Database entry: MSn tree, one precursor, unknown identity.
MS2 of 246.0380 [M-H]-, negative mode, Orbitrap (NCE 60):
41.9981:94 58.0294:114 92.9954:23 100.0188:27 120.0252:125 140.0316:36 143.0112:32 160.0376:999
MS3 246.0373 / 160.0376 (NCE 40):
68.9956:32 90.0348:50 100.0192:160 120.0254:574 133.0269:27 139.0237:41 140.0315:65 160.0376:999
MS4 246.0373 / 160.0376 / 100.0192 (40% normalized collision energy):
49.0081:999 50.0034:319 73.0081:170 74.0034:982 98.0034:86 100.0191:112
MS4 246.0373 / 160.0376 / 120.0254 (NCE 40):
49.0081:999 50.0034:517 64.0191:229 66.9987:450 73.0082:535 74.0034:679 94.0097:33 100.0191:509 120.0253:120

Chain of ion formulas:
C10H7F3NO3-, minus C3H2O3 gives C7H5F3N-, minus F3H3 gives C7H2N-
C10H7F3NO3-, minus C3H2O3 gives C7H5F3N-, minus F2H2 gives C7H3FN-
formula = C10H8F3NO3
smiles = c1c(NC(C)=O)cc(C(F)(F)F)cc1C(=O)O
name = 3-acetamido-5-(trifluoromethyl)benzoic acid
